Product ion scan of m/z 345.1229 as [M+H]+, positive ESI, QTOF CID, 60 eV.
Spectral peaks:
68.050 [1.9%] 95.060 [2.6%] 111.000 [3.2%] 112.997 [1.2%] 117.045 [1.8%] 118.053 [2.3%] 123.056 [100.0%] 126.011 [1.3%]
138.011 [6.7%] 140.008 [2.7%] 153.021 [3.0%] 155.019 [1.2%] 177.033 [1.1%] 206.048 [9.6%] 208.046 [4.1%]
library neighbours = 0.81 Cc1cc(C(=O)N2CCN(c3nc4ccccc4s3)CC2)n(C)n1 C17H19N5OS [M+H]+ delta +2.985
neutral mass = 344.1152
formula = C16H17ClN6O
fragments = 206.048 C10H9ClN3+, 123.056 C6H7N2O+, 111.000 C6H4Cl+
name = N-{2-[3-(4-chlorophenyl)-1H-1,2,4-triazol-5-yl]ethyl}-1,4-dimethyl-1H-pyrazole-3-carboxamide
smiles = c1(C(=O)NCCc2nc(-c3ccc(Cl)cc3)n[nH]2)nn(C)cc1C
